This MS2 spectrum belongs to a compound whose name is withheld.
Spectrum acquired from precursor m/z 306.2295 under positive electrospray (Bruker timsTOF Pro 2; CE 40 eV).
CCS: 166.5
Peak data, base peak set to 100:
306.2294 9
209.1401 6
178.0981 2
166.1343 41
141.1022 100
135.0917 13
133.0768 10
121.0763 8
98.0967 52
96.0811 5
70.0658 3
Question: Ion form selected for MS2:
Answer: [M+H]+
Question: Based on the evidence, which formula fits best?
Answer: C16H27N5O
Question: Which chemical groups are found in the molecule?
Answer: tertiary amine; urea; pyrrolidine; imidazole
Question: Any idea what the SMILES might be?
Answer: CN(CC1CCc2nccn2C1)C(=O)NCC1CCCN1C
